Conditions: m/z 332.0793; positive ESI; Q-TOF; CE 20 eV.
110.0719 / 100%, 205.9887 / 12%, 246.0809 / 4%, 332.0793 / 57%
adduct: [M+H]+
candidate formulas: C12H12F3N5OS (+1.7 ppm), C15H11F2N5S (+5.1 ppm), C12H10ClN9O (+7.1 ppm); 73 CHNOPSFCl formulas within 10 ppm
formula: C12H12F3N5OS
precursor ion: C12H13F3N5OS+
fragments: 246.0809 C11H12N5S+; 205.9887 C7H3F3NOS+
rdbe: 8
name: N-[3-(1H-1,2,4-triazol-3-yl)propyl]-2-[(trifluoromethyl)sulfanyl]pyridine-3-carboxamide
smiles: c1(CCCNC(=O)c2cccnc2SC(F)(F)F)nc[nH]n1
